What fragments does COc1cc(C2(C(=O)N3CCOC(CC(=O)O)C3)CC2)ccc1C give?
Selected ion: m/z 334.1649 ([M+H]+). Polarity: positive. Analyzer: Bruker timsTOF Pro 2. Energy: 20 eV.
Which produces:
161.097=100 C11H13O+; 189.092=14 C12H13O2+; 306.170=5 C17H24NO4+; 334.165=10 C18H24NO5+
Collision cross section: 177.8
